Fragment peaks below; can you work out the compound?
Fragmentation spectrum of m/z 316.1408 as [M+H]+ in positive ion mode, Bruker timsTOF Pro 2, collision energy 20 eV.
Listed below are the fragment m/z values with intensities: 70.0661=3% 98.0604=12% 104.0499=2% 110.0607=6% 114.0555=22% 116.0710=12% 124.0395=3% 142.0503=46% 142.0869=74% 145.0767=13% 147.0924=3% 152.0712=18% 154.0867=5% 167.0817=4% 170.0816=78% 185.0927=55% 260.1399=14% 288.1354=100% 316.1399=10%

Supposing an [M+H]+ ion, M works out to 316.1408 - 1.0073 = 315.1335 Da.
35 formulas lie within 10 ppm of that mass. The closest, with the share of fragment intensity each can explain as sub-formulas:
C15H17N5O3 +1.2 ppm, 99%
C12H18FN5O4 -2.4 ppm, 75%
C13H22N3O4P -4.0 ppm, 75%
C14H22ClN3O3 -4.6 ppm, 72%
C12H21N5O3S -9.5 ppm, 75%
The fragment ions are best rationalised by C15H17N5O3 (delta +1.2 ppm, RDBE 10).
Going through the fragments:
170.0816 C8H12NO3+, loss of C7H6N4
154.0867 C8H12NO2+, loss of C7H6N4O
152.0712 C8H10NO2+, loss of C7H8N4O
142.0869 C7H12NO2+, loss of C8H6N4O
142.0503 C6H8NO3+, loss of C9H10N4
116.0710 C5H10NO2+, loss of C10H8N4O
114.0555 C5H8NO2+, loss of C10H10N4O
110.0607 C6H8NO+, loss of C9H10N4O2
98.0604 C5H8NO+, loss of C10H10N4O2
Substructures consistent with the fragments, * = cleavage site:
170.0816 *C(C)C(=O)N1CCC(C(=O)O)C1
154.0867 *C(=O)C1CCN(C(=O)C(*)C)C1
152.0712 *C(=O)C1CCN(C(=O)C(*)C)C1
142.0503 *C(=O)N1CCC(C(=O)O)C1
Verdict: CC(C(=O)N1CCC(C(=O)O)C1)n1nnc(-c2ccccc2)n1 (formula C15H17N5O3).
WARNING: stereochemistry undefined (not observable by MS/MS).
